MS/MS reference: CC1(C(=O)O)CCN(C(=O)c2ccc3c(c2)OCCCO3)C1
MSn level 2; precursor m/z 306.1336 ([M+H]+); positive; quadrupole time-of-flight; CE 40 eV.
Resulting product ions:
tall, over 30%: m/z 177.055
medium, 5 to 30%: m/z 149.024, 137.023
short, up to 5%: m/z 149.060, 121.029, 93.071, 121.065, 107.013
